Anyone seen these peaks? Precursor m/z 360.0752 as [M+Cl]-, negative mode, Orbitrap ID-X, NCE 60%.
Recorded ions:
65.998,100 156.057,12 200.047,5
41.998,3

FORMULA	C17H15N3O4
DIAGNOSTIC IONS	41.998 = cyanate
SMILES	CCOC(=O)c1ccc(-c2ccc(C=NNC(=O)CC#N)o2)cc1
